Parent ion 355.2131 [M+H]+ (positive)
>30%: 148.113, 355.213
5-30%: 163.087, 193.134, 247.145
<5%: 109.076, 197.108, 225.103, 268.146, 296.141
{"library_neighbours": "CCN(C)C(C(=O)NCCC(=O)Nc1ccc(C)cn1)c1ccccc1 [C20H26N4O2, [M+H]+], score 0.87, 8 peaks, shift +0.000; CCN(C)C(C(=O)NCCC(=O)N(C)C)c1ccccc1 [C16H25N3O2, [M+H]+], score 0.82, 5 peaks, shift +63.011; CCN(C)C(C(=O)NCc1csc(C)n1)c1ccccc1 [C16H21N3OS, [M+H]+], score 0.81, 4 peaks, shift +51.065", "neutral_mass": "354.2056", "formula": "C20H26N4O2", "fragments": "296.141 C17H18N3O2+; 247.145 C14H19N2O2+; 193.134 C11H17N2O+; 163.087 C9H11N2O+; 148.113 C10H14N+", "name": "3-{2-[ethyl(methyl)amino]-2-phenylacetamido}-N-(6-methylpyridin-2-yl)propanamide", "smiles": "CCN(C)C(C(=O)NCCC(=O)Nc1cccc(C)n1)c1ccccc1", "instrument": "Bruker timsTOF Pro 2", "collision_energy": "20 eV", "ccs": "183.7"}
